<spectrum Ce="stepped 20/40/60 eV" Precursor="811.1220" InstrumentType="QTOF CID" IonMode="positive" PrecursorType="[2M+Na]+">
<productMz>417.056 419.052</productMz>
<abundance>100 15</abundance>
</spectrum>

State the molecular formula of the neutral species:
C17H18N2O5S2
